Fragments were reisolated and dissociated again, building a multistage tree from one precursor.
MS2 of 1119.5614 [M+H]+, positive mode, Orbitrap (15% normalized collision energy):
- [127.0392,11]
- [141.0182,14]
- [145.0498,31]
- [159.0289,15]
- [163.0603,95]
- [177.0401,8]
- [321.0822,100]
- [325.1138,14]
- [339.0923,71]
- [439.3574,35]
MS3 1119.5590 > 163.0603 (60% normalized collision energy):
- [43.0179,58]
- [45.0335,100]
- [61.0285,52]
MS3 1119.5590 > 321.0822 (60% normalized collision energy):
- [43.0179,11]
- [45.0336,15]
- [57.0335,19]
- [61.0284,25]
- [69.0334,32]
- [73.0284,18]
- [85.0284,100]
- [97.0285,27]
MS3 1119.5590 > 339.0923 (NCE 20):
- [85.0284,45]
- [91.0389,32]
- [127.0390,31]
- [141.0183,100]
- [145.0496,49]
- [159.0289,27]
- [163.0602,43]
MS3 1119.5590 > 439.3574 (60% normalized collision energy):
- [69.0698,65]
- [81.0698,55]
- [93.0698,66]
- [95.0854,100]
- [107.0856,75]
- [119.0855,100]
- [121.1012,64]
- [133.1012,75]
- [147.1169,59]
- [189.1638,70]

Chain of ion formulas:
C54H87O24+ -(C48H76O19)-> C6H11O5+
Formula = C54H86O24
Smiles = CC1(C)CCC2(C(=O)OC3OC(CO)C(O)C(O)C3O)CCC3(C)C(=CCC4C5(C)CCC(OC6OC(C(=O)O)C(OC7OC(CO)C(O)C(O)C7O)C(OC7OC(CO)C(O)C(O)C7O)C6O)C(C)(C)C5CCC43C)C2C1
